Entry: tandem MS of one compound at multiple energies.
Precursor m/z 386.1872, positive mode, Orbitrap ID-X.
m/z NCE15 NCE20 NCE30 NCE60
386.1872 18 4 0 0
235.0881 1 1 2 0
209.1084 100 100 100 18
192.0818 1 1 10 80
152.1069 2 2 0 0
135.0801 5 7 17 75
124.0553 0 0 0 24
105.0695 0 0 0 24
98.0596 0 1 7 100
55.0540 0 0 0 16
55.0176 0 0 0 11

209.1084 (C11H14FN2O+) is most intense at low collision energy but is overtaken by 98.0596 (C5H8NO+) at high collision energy.
1. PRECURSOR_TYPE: [M+H]+
2. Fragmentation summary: 209.1084 C11H14FN2O+, 192.0818 C11H11FNO+, 135.0801 C9H11O+, 124.0553 C7H7FN+, 105.0695 C8H9+, 98.0596 C5H8NO+, 55.0540 C4H7+, 55.0176 C3H3O+
3. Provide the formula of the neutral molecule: C21H24FN3O3
4. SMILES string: COc1ccc(CCNC(=O)NCC2CC(=O)N(c3ccc(F)cc3)C2)cc1
